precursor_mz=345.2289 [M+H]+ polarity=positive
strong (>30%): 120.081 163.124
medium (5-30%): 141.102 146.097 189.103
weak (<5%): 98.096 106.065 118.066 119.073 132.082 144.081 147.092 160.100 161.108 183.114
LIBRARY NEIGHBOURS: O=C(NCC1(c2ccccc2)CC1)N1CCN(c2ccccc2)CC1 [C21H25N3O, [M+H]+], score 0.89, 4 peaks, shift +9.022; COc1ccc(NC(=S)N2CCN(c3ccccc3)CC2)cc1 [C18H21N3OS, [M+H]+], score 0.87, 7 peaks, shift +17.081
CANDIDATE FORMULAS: C19H28N4O2 (+1.2 ppm), C9H26F2N10O2 (+2.3 ppm), C9H29FN10OS (-4.2 ppm), C13H30F2N4O4 (-5.5 ppm); 23 CHNOPSFCl formulas within 10 ppm
FORMULA: C19H28N4O2
PRECURSOR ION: C19H29N4O2+
FRAGMENTS: 189.103 C11H13N2O+; 163.124 C10H15N2+; 146.097 C10H12N+; 141.102 C7H13N2O+; 120.081 C8H10N+
RDBE: 8
GROUPS: amide, aniline nitrogen, urea, benzene ring, piperidine, piperazine
SMILES: CC(=O)N1CCC(CNC(=O)N2CCN(c3ccccc3)CC2)CC1
NAME: N-[(1-acetylpiperidin-4-yl)methyl]-4-phenylpiperazine-1-carboxamide
INSTRUMENT: Bruker timsTOF Pro 2
COLLISION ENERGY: 40 eV
CCS: 176.8
